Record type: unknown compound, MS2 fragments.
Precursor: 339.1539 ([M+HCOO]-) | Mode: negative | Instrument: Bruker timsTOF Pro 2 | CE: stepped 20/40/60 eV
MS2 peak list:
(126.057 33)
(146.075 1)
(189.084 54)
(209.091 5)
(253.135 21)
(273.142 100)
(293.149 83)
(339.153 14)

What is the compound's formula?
C13H21F3N2O2
Deduced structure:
CC1(O)CC(NC(=O)NC(C2CCCC2)C(F)(F)F)C1
